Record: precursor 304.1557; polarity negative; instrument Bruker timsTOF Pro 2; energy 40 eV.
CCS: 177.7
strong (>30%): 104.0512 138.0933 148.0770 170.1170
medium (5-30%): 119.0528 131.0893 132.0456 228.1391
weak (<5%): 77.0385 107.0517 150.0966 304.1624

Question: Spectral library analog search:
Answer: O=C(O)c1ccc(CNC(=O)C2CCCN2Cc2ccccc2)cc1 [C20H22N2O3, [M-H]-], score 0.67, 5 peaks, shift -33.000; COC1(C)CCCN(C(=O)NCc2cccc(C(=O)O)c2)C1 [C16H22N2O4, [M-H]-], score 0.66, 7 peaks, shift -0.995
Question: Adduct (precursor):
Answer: [M-H]-
Question: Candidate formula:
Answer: C17H23NO4
Question: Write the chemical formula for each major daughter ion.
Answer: 148.0770 C9H10NO-, 138.0933 C8H12NO-, 132.0456 C8H6NO-, 119.0528 C8H7O-, 104.0512 C7H6N-
Question: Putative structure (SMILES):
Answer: COC1CCCC(CC(=O)NCc2cccc(C(=O)O)c2)C1
